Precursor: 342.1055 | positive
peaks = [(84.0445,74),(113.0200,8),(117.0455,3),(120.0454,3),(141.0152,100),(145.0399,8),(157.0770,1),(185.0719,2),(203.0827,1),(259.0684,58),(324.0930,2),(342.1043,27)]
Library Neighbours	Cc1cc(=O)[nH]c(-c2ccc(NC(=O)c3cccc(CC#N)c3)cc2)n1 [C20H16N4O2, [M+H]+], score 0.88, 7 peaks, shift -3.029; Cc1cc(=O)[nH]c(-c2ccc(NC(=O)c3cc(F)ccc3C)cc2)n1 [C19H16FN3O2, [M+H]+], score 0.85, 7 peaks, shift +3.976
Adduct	[M+H]+
Formula	C18H13F2N3O2
Smiles	Cc1cc(=O)[nH]c(-c2cccc(NC(=O)c3ccc(F)c(F)c3)c2)n1
Instrument	Bruker timsTOF Pro 2
Collision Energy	40 eV
Ccs	182.3
